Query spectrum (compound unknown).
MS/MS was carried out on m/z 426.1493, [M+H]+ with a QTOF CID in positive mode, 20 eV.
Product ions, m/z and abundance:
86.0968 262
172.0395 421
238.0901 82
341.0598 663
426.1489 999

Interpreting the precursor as [M+H]+ gives M = 426.1493 - 1.0073, i.e. 425.1420 Da.
Formula: C22H23N3O4S, +2.6 ppm, RDBE 13 (one of 191 candidates at 10 ppm).
Main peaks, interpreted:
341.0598 C17H13N2O4S+, loss of piperidine (C5H11N)
238.0901 C12H16NO2S+, loss of C10H8N2O2
172.0395 C10H6NO2+, loss of C12H18N2O2S
86.0968 C5H12N+, loss of C17H12N2O4S
Pieces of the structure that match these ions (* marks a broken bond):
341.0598 *S(=O)(=O)c1ccccc1CNC(=O)c1cc(O)nc2ccccc12
238.0901 *Cc1ccccc1S(=O)(=O)N1CCCCC1
172.0395 *C(=O)c1cc(O)nc2ccccc12
86.0968 *N1CCCCC1
So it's O=C(NCc1ccccc1S(=O)(=O)N1CCCCC1)c1cc(O)nc2ccccc12, which fits C22H23N3O4S.
Exact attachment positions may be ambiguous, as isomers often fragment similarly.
